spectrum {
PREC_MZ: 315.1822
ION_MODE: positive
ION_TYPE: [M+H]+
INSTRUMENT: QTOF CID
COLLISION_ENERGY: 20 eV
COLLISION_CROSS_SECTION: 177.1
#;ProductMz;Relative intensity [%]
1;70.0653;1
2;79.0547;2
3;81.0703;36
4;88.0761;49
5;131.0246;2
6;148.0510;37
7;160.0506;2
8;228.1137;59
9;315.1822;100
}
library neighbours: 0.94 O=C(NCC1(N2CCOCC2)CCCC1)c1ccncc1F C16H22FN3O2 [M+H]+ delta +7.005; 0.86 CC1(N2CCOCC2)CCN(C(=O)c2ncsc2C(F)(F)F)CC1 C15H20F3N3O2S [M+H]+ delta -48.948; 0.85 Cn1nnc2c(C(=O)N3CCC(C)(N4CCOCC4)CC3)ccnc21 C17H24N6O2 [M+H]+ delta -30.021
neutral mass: 314.1743
formula: C17H22N4O2
precursor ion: C17H23N4O2+
neutral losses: C4H9NO (morpholine) to 228.1137
smiles: N#Cc1ccc(C(=O)NCC2(N3CCOCC3)CCCC2)nc1
